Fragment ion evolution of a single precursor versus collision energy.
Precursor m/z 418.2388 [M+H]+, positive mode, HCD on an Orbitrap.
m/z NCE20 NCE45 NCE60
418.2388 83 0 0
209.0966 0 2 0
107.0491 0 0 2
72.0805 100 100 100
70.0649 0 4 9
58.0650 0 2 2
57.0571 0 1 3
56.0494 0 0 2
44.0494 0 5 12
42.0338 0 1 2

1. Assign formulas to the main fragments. 72.0805 C4H10N+; 44.0494 C2H6N+
2. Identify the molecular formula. C27H31NO3
3. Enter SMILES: c1cc(O)ccc1C(=C(CCCO)c1ccccc1)c1ccc(OCCN(C)C)cc1
